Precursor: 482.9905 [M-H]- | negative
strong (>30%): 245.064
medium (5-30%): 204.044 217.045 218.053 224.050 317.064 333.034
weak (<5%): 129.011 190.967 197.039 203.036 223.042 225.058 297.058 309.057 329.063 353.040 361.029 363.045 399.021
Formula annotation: C19H12Cl2F2N4O3S. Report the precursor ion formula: C19H11Cl2F2N4O3S-. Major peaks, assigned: 245.064 C12H7F2N4-; 225.058 C12H6FN4-; 203.036 C12H3N4-. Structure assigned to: GCN2-IN-6. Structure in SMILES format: Nc1ncc(C#Cc2c(F)ccc(NS(=O)(=O)c3cc(Cl)cc(CO)c3Cl)c2F)cn1. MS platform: Orbitrap ID-X. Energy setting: 60% (normalized).
